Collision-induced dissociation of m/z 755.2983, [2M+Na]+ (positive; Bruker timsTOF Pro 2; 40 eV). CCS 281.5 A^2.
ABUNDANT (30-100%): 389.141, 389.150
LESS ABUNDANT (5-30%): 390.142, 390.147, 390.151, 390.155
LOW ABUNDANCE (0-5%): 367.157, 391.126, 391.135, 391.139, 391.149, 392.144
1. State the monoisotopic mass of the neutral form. 366.1548
2. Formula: C17H26N4OS2
3. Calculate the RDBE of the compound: 7
